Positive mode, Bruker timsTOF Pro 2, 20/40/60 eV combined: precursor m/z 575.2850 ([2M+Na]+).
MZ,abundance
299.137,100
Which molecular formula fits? C15H20N2O3
